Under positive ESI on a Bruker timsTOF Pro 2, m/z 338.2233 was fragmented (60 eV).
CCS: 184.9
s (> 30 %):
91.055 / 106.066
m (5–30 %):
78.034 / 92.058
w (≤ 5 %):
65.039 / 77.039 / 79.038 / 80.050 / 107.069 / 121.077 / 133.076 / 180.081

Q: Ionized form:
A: [M+H]+
Q: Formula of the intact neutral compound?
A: C21H27N3O
Q: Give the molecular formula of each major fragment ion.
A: 106.066 C7H8N+; 91.055 C7H7+; 78.034 C5H4N+
Q: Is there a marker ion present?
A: 91.055 = benzyl/tropylium
Q: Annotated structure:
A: CC(c1ccccn1)N(CC(=O)NC1CCCC1)Cc1ccccc1
